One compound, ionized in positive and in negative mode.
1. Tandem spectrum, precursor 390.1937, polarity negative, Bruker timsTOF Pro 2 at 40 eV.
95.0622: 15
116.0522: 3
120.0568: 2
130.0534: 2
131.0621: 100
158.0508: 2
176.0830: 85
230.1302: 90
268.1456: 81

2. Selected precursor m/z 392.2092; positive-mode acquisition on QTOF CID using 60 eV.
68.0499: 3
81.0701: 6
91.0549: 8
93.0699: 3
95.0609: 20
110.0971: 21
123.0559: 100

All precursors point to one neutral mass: 391.2010 from 390.1937 as [M-H]-; 391.2019 from 392.2092 as [M+H]+.
Question: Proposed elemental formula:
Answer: C22H25N5O2
Question: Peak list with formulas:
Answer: from the [M-H]- precursor, 131.0621 C8H7N2-, 116.0522 C8H6N-, 95.0622 C5H7N2-
Question: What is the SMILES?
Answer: C12CCCC1(c1nc(Cc3ccccc3)no1)CN(C(=O)c1c[nH]c(CC)n1)C2
